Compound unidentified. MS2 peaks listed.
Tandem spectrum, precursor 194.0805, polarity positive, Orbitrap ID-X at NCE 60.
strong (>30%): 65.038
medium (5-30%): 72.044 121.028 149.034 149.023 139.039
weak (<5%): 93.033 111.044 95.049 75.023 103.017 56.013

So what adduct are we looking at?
[M+H]+
Calc. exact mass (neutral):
193.0739
Any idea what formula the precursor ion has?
C10H12NO3+
Determine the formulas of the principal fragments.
149.023 C8H5O3+, 121.028 C7H5O2+, 95.049 C6H7O+, 93.033 C6H5O+, 72.044 C3H6NO+
Annotate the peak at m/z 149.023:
C8H5O3+
Precursor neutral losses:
C2H7N (dimethylamine or ethylamine) to 149.023
Write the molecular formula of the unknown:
C10H11NO3
Degrees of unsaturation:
6
Structural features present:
carboxylic acid; amide; benzene ring
Structural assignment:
CN(C)C(=O)c1ccc(C(=O)O)cc1
